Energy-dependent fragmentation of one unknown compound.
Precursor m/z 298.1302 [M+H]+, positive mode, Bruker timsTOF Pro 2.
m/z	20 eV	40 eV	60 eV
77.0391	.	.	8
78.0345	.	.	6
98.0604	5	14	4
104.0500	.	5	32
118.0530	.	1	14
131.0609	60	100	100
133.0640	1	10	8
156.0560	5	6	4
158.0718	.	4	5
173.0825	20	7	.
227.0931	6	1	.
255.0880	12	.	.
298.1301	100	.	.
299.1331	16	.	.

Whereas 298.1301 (C15H16N5O2+) is the most intense fragment under gentle conditions, 131.0609 (C8H7N2+) prevails under harsh ones.
{"formula": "C15H15N5O2", "name": "1-methyl-4-[3-({1H-pyrrolo[2,3-b]pyridin-3-yl}methyl)-1,2,4-oxadiazol-5-yl]pyrrolidin-2-one", "smiles": "c1(Cc2noc(C3CC(=O)N(C)C3)n2)c[nH]c2ncccc12"}
